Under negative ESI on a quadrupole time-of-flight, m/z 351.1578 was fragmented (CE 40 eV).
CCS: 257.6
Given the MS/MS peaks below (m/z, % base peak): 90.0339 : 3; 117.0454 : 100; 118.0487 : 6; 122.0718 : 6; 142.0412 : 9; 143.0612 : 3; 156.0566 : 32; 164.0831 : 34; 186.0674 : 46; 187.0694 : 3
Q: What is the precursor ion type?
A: [M-H]-
Q: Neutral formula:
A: C18H20N6O2
Q: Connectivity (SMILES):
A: CN(C)c1nccc(C2CN(C(=O)c3n[nH]c4ccccc34)CCO2)n1
